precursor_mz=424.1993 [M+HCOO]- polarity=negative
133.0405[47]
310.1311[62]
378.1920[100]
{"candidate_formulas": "C14H30F4N3O2P (-0.2 ppm), C21H25N5O2 (+0.7 ppm), C17H30FNO7 (+1.2 ppm), C15H31Cl2N7 (-1.9 ppm), C16H25F4N5O (+4.2 ppm); 23 CHNOPSFCl formulas within 5 ppm", "formula": "C21H25N5O2", "smiles": "CN(C)c1cc(CNC(=O)c2ccc3c(c2)[nH]c(=O)n3C2CCCC2)ccn1", "instrument": "Orbitrap ID-X", "collision_energy": "merged NCE 15/20/60"}
